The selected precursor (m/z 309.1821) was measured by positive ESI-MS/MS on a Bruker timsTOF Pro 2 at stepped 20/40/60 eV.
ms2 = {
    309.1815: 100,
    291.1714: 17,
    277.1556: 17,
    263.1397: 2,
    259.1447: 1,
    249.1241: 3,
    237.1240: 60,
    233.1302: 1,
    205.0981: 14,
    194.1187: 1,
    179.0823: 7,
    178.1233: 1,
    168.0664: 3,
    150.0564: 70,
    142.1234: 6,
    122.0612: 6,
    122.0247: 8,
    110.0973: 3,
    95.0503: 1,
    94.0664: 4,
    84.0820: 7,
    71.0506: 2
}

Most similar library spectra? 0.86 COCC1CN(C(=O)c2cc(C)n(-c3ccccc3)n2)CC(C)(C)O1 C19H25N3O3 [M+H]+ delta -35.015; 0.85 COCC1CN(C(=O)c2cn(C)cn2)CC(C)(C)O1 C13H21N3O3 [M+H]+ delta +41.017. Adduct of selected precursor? [M+H]+. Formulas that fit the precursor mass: C15H29ClO4 (-2.0 ppm), C16H24N2O4 (+3.9 ppm), C11H25ClN6O2 (+6.7 ppm); 23 CHNOPSFCl formulas within 10 ppm. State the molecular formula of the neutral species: C16H24N2O4. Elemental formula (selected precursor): C16H25N2O4+. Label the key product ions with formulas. 277.1556 C15H21N2O3+, 237.1240 C12H17N2O3+, 150.0564 C8H8NO2+. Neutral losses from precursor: CH4O (methanol) to 277.1556. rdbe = 6. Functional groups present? amide, methoxy, morpholine. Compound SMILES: COCC1CN(C(=O)c2coc(C3CCC3)n2)CC(C)(C)O1. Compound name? 4-(2-cyclobutyl-1,3-oxazole-4-carbonyl)-6-(methoxymethyl)-2,2-dimethylmorpholine.
